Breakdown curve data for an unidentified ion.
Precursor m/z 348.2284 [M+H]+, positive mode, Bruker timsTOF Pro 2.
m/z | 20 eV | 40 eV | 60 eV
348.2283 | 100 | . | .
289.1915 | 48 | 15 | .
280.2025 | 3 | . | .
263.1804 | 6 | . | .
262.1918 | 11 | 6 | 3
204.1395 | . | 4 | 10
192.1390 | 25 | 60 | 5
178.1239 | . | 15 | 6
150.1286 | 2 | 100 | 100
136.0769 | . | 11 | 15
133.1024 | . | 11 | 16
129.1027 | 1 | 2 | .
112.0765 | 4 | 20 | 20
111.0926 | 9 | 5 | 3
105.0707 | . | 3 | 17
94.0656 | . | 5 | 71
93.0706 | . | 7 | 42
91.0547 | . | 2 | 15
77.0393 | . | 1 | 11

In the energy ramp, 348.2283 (C19H30N3O3+) starts as the base peak and 150.1286 (C10H16N+) ends as it.
Question: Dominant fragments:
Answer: 289.1915 C17H25N2O2+; 262.1918 C15H24N3O+; 192.1390 C12H18NO+; 178.1239 C11H16NO+; 150.1286 C10H16N+; 136.0769 C8H10NO+; 133.1024 C10H13+; 112.0765 C6H10NO+
Question: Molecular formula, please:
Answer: C19H29N3O3
Question: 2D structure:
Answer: CC(=O)NC12CC3CC(C1)CC(C(=O)NCCNC(=O)C1CC1)(C3)C2
Question: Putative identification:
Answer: N-[2-(cyclopropylformamido)ethyl]-3-acetamidoadamantane-1-carboxamide
